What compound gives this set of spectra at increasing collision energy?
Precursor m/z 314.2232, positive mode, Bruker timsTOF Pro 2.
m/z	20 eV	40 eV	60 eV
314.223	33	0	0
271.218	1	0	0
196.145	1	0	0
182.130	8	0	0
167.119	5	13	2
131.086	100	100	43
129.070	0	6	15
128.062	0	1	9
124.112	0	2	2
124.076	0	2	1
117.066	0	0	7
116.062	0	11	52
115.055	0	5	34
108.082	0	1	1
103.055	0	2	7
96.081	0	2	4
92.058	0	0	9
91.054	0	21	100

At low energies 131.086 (C10H11+) dominates the spectrum; 91.054 (C7H7+) does so at high energies.
{"adduct": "[M+H]+", "fragments": "167.119 C9H15N2O+; 131.086 C10H11+; 129.070 C10H9+; 116.062 C9H8+; 115.055 C9H7+; 91.054 C7H7+", "formula": "C19H27N3O", "smiles": "CN1CCC2(CCN(C(=O)NCc3ccc(C4CC4)cc3)C2)C1"}
